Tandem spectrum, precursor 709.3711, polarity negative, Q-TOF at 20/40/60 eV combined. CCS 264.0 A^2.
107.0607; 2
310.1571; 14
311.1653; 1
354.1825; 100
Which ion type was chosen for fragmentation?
[2M-H]-
Neutral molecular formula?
C20H25N3O3
Note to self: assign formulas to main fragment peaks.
354.1825 C20H24N3O3-, 310.1571 C18H20N3O2-
What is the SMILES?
CC1Cc2c(C(=O)NCc3ccccc3OCC3CC3)n[nH]c2C(C)O1
